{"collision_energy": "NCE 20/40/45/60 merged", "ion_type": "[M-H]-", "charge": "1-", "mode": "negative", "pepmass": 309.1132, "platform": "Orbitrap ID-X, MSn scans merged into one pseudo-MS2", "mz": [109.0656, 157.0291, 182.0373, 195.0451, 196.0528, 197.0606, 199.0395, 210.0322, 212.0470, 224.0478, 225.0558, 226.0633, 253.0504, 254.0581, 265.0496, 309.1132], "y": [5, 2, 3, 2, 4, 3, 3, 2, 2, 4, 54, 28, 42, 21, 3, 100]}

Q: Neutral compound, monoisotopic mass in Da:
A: 310.1205
Q: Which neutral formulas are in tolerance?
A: C19H18O4 (-0.1 ppm), C14H18F4O3 (+4.1 ppm), C20H19FS (+4.3 ppm), C13H27O2PS2 (+4.7 ppm), C12H15FN6O3 (+4.9 ppm); 24 CHNOPSFCl formulas within 5 ppm
Q: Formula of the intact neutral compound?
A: C19H18O4
Q: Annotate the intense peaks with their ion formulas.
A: 254.0581 C15H10O4-; 253.0504 C15H9O4-; 226.0633 C14H10O3-; 225.0558 C14H9O3-; 224.0478 C14H8O3-; 196.0528 C13H8O2-
Q: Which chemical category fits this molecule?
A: Phenylpropanoids and polyketides > 2-arylbenzofuran flavonoids
Q: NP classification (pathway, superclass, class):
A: Shikimates and Phenylpropanoids; Isoflavonoids
Q: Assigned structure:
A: CC(C)=CCc1c(O)cc(-c2cc3ccc(O)cc3o2)cc1O
Q: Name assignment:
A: Moracin C
